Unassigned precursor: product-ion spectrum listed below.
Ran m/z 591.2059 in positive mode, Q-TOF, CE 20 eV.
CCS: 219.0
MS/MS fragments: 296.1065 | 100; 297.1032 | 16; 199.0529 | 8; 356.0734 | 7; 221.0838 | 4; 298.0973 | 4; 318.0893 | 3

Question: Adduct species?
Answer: [2M+H]+
Question: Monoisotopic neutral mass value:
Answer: 295.0991
Question: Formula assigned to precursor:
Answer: C26H35N6O6S2+
Question: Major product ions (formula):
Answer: 296.1065 C13H18N3O3S+; 199.0529 C8H11N2O2S+
Question: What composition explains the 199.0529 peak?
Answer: C8H11N2O2S+
Question: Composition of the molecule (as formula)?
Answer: C13H17N3O3S
Question: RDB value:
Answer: 7
Question: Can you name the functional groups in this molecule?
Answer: lactam; sulfone; pyridine; piperazine
Question: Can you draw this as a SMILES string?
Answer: CS(=O)(=O)c1ccc(N2CCN(C3CC3)C(=O)C2)nc1
Question: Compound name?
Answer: 1-cyclopropyl-4-(5-methanesulfonylpyridin-2-yl)piperazin-2-one
